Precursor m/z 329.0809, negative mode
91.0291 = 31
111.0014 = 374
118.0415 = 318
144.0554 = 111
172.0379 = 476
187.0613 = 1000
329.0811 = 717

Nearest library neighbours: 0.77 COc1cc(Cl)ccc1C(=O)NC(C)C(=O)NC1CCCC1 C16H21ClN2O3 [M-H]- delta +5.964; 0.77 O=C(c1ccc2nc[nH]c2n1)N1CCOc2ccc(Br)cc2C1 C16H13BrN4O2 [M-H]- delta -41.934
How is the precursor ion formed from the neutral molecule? [M-H]-
Formula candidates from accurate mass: C16H15ClN4O2 (-0.5 ppm), C11H15ClF4N4O (+3.4 ppm), C19H13F3O2 (+4.3 ppm), C15H20Cl2N2O2 (-6.1 ppm), C9H17F3N6S2 (-8.0 ppm); 80 CHNOPSFCl formulas within 10 ppm
Molecular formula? C16H15ClN4O2
What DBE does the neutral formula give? 11
Translate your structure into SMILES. COc1ccc(Cl)cc1C(=O)NC(C)c1nnc2ccccn12
Instrument: Bruker timsTOF Pro 2
Collision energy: 20/40/60 eV combined
Collision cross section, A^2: 175.4
